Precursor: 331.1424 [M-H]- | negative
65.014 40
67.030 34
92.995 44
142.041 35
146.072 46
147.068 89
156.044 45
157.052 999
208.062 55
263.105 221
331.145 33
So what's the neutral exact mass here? 332.1498
Molecular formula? C17H16N8
Top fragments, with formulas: 208.062 C11H6N5-, 157.052 C8H5N4-, 156.044 C8H4N4-
Total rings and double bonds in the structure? 14
How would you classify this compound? Organoheterocyclic compounds > Benzimidazoles
Compound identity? 2-N-(1H-benzimidazol-5-yl)-4-N-(3-cyclopropyl-1H-pyrazol-5-yl)pyrimidine-2,4-diamine
Write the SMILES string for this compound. c1cc(Nc2cc(C3CC3)[nH]n2)nc(Nc2ccc3nc[nH]c3c2)n1
Which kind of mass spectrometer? Orbitrap ID-X
Which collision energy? 45% (normalized)
